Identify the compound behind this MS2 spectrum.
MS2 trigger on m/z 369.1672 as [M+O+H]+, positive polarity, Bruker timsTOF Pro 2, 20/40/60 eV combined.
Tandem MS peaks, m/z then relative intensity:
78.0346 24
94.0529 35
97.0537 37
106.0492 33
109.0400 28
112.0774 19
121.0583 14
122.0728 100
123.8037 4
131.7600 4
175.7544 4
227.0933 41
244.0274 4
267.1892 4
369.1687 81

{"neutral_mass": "352.1648", "precursor_ion": "C18H21N6O3+", "fragments": "227.0933 C12H11N4O+, 122.0728 C6H8N3+, 94.0529 C5H6N2+", "formula": "C18H20N6O2", "rdbe": "12", "groups": "methoxy; tertiary amine; pyridine; piperidine; pyrimidine", "smiles": "COC1(c2nc(-c3ccccn3)no2)CCN(Cc2ncccn2)CC1"}
